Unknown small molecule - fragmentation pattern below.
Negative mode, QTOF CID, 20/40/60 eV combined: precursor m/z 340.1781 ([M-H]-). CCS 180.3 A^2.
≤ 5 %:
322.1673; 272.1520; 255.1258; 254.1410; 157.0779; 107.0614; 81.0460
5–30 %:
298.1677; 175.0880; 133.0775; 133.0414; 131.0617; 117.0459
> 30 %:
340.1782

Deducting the [M-H]- adduct from the precursor gives 340.1781 + 1.0073 = 341.1854 Da.
Accurate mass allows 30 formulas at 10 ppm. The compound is C18H23N5O2 (+0.6 ppm, 10 rings plus double bonds).
Fragment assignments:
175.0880 C10H11N2O-, loss of C8H11N3O
133.0775 C8H9N2-, loss of C10H13N3O2
133.0414 C7H5N2O-, loss of C11H17N3O
131.0617 C8H7N2-, loss of C10H15N3O2
117.0459 C7H5N2-, loss of C11H17N3O2
Which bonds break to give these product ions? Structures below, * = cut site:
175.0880 *N1c2ccccc2NC(=O)CC1C
These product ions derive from Cc1cnn(CCNCC(=O)N2c3ccccc3NC(=O)CC2C)c1, molecular formula C18H23N5O2.
